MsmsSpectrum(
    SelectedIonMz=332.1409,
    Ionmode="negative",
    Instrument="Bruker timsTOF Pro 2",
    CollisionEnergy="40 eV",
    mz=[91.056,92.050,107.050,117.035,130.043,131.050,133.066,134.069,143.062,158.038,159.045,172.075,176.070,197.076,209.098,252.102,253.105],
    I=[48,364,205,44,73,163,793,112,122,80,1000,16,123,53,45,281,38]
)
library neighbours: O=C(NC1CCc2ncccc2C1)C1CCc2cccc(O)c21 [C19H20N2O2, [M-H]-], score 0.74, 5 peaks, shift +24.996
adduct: [M-H]-
candidate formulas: C20H19N3O2 (+1.3 ppm), C17H20FN3O3 (-2.1 ppm), C9H22ClF2N7O2 (-2.9 ppm), C12H24ClN7S (-6.2 ppm), C15H25FNO4P (-7.0 ppm); 48 CHNOPSFCl formulas within 10 ppm
formula: C20H19N3O2
fragments: 176.070 C10H10NO2-, 159.045 C10H7O2-, 133.066 C9H9O-, 131.050 C9H7O-, 107.050 C7H7O-
smiles: O=C(NCc1nccn1-c1ccccc1)C1CC1c1cccc(O)c1
